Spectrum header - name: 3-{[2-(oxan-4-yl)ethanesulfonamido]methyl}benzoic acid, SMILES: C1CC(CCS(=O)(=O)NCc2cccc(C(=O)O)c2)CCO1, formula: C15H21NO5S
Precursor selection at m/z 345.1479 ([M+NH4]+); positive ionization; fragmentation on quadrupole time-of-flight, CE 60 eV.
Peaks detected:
strong (>30%): 135.0444
medium (5-30%): 77.0398 78.0455 79.0563 89.0388 105.0458 135.0501 155.0860
CCS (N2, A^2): 250.1
